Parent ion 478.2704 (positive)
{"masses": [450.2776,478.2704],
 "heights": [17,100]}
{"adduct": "[M+H]+", "neutral_mass": "477.2628", "candidate_formulas": "C28H35N3O4 (+0.8 ppm), C19H41ClFN3O7 (+3.0 ppm), C29H36FN3S (+3.6 ppm); 63 CHNOPSFCl formulas within 5 ppm", "formula": "C28H35N3O4", "class": "1-benzopyrans", "groups": "lactam; ketone; tertiary amine; benzene ring; piperidine; piperazine; pyrrolidine", "smiles": "CC1CCN2CC34CC5(C(=O)Nc6c5ccc5c6C(=O)CC(C)(C)O5)C(C)(C)C3CC12C(=O)N4C", "instrument": "Orbitrap ID-X", "collision_energy": "20% (normalized)"}
